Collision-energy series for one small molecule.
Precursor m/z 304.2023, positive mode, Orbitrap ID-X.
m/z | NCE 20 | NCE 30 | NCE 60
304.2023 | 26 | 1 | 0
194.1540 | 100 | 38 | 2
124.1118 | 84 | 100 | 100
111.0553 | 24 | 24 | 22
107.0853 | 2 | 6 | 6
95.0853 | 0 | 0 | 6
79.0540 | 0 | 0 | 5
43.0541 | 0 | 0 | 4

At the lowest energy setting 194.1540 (C12H20NO+) is the base peak; at the highest, 124.1118 (C8H14N+) is.
Adduct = [M+H]+
Fragments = 194.1540 C12H20NO+; 124.1118 C8H14N+; 111.0553 C5H7N2O+
Formula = C17H25N3O2
Smiles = c1(OCC23CCCC2CN(C(=O)C(C)C)C3)ncc(C)cn1
Name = 1-(3a-{[(5-methylpyrimidin-2-yl)oxy]methyl}-octahydrocyclopenta[c]pyrrol-2-yl)-2-methylpropan-1-one
